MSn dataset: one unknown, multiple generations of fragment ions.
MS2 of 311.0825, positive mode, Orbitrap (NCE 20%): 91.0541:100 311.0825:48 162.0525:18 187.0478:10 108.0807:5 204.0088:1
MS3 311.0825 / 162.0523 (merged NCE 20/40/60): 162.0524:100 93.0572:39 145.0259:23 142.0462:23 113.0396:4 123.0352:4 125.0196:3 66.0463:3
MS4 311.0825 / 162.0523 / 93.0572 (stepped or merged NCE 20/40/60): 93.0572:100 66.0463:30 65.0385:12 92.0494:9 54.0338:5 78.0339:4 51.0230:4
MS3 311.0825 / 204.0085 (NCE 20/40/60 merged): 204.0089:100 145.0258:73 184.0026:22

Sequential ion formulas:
C15H14F3N2S+, minus C8H7NS gives C7H7F3N+, minus CF3 gives C6H7N+
C15H14F3N2S+, minus C7H9N gives C8H5F3NS+
Adduct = [M+H]+
Formula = C15H13F3N2S
Smiles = FC(F)(F)c1cccc(NC(=S)NCc2ccccc2)c1
Name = N-benzyl-N'-[3-(trifluoromethyl)phenyl]thiourea
